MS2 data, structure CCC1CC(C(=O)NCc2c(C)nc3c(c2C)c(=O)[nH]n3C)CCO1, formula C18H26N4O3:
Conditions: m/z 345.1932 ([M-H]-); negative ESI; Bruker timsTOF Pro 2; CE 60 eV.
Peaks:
173.0598 <100>
161.0595 <47>
156.1020 <12> "C8H14NO2-"
132.0818 <5>
126.0924 <13> "C7H12NO-"
117.0584 <17>
98.0620 <11> "C5H8NO-"
